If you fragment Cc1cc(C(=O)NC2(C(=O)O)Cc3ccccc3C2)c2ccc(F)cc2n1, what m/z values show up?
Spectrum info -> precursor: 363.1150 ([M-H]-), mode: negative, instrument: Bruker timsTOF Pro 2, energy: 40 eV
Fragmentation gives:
+++, over 30% | 160.0568
++, 5 to 30% | 115.0554, 130.0663, 158.0612
+, up to 5% | 140.0498, 274.1040
